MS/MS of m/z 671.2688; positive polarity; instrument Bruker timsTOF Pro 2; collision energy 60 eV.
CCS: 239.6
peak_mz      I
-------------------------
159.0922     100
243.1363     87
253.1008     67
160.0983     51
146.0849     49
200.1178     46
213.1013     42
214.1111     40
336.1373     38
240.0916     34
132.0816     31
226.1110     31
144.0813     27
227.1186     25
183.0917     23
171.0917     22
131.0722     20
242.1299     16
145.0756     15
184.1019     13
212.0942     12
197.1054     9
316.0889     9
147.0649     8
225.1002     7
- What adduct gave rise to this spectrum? [2M+H]+
- Neutral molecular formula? C16H21N3O3S
- Can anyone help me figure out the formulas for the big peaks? 336.1373 C16H22N3O3S+; 253.1008 C12H17N2O2S+; 159.0922 C10H11N2+; 146.0849 C9H10N2+; 132.0816 C9H10N+
- What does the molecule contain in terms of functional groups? aniline nitrogen; sulfonamide; benzene ring
- Tentative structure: CCS(=O)(=O)N1CCc2c(cccc2NCc2cc(C)on2)C1
